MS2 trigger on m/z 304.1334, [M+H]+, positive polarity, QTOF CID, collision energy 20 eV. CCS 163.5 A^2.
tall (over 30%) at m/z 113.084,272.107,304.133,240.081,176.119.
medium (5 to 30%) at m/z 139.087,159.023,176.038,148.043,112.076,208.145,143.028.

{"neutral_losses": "CH4O (methanol) to 272.107", "formula": "C12H21N3O4S", "groups": "methoxy, sulfonamide, pyrrolidine, pyrazole", "smiles": "CCn1nccc1S(=O)(=O)N1CC(OC)CC1COC"}
